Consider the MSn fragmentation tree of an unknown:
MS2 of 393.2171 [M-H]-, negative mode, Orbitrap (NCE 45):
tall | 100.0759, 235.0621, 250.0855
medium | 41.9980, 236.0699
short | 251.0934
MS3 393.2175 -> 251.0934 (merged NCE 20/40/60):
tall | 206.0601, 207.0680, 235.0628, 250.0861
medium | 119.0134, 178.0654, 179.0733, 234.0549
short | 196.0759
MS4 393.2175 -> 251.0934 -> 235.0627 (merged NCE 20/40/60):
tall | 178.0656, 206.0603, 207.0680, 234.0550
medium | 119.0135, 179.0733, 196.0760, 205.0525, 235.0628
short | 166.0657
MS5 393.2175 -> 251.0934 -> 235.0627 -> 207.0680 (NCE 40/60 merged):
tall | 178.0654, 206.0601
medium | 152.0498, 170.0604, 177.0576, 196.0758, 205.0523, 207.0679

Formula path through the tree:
C24H29N2O3- -(C8H16NO)-> C16H13NO2- -(CH4)-> C15H9NO2- -(CO)-> C14H9NO-
{"formula": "C24H30N2O3", "smiles": "CCOc1ccc(C(CNC(=O)CC(C)C)c2c[nH]c3ccccc23)cc1OC"}
